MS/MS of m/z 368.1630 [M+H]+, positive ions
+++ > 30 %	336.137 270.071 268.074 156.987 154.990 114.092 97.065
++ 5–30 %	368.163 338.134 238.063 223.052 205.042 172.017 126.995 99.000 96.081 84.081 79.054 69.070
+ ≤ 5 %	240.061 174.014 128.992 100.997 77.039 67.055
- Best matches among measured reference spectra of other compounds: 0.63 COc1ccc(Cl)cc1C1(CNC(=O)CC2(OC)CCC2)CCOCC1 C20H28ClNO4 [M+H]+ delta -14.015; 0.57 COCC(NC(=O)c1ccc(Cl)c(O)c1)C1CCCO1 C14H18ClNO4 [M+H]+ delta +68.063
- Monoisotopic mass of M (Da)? 367.1550
- Formula: C19H26ClNO4
- Compute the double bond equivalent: 7
- Name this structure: 5-chloro-2-(cyclopentyloxy)-N-[(4-methoxyoxan-4-yl)methyl]benzamide
- Canonical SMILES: O=C(NCC1(OC)CCOCC1)c1cc(Cl)ccc1OC1CCCC1
- Which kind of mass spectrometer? Bruker timsTOF Pro 2
- Which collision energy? stepped 20/40/60 eV
- CCS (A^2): 186.8
